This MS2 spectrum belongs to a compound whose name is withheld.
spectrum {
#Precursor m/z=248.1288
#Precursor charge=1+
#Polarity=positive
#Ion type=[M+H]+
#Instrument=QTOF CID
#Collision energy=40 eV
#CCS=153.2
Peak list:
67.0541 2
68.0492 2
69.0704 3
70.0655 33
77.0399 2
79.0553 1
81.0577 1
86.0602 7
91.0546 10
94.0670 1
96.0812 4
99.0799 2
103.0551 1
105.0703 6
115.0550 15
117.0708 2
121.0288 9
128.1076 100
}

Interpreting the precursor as [M+H]+ gives M = 248.1288 - 1.0073, i.e. 247.1215 Da.
10 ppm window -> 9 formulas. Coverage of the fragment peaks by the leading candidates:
C7H17N7OS 0.0 ppm, 81%
C14H17NO3 +2.8 ppm, 97%
C9H18ClN5O +6.2 ppm, 81%
C8H18N5O2P +6.9 ppm, 94%
C7H14FN7O2 +9.0 ppm, 95%
Tied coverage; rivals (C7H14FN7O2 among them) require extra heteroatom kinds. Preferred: C14H17NO3, +2.8 ppm, RDBE 7.
How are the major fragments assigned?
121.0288 C7H5O2+, loss of C7H13NO
115.0550 C9H7+, loss of C5H11NO3
105.0703 C8H9+, loss of C6H9NO3
91.0546 C7H7+, loss of C7H11NO3
86.0602 C4H8NO+, loss of C10H10O2
70.0655 C4H8N+, loss of C10H10O3
Cleaved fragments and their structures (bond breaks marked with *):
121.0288 *Oc1ccccc1C(*)=O
86.0602 *N1CC(OC)C1
Match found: C14H17NO3 / COC1CN(C(=O)c2ccccc2OC2CC2)C1
